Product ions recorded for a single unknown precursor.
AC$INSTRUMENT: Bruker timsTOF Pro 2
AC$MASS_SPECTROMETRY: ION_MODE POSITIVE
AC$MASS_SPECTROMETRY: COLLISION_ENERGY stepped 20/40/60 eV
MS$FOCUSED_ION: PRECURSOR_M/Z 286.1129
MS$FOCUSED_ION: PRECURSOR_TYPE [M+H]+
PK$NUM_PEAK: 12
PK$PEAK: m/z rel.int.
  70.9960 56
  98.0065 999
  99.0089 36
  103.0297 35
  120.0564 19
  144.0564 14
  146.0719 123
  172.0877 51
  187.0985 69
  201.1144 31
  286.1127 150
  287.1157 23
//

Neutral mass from [M+H]+: 286.1129 - 1.0073 = 285.1056 Da.
26 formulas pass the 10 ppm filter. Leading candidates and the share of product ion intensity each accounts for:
C11H16FN5OS -1.2 ppm, 98%
C8H14F3N5O3 +2.6 ppm, 96%
C14H15N5S +2.8 ppm, 98%
C9H21FN3O2PS -7.0 ppm, 98%
Result: C14H15N5S (+2.8 ppm, RDBE 10). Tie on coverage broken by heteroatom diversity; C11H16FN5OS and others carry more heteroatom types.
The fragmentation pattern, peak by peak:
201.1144 C11H13N4+, loss of C3H3NS
187.0985 C10H11N4+, loss of C4H5NS
172.0877 C10H10N3+, loss of C4H6N2S
146.0719 C8H8N3+, loss of C6H8N2S
103.0297 C6H3N2+, loss of C8H13N3S
98.0065 C4H4NS+, loss of C10H12N4
On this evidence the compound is 6-{4-[(1,3-thiazol-5-yl)methyl]piperazin-1-yl}pyridine-3-carbonitrile (C14H15N5S), SMILES N#Cc1ccc(N2CCN(Cc3cncs3)CC2)nc1.
